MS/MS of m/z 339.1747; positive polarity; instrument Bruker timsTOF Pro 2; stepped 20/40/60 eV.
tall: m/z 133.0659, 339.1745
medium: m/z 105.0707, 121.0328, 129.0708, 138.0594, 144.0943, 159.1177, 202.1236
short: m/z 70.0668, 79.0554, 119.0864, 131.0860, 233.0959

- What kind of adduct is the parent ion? [M+H]+
- Neutral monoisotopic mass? 338.1664
- Which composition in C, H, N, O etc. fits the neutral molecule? C17H26N2O3S
- Assign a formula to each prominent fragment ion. 202.1236 C13H16NO+, 159.1177 C12H15+, 144.0943 C11H12+, 138.0594 C4H12NO2S+, 129.0708 C10H9+, 121.0328 C4H9O2S+, 119.0864 C9H11+, 105.0707 C8H9+
- Proposed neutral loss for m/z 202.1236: C4H11NO2S
- Common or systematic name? 2-(2,3-dimethylphenyl)-N-(3-methanesulfonylpropyl)pyrrolidine-1-carboxamide
- Best-matching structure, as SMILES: Cc1cccc(C2CCCN2C(=O)NCCCS(C)(=O)=O)c1C
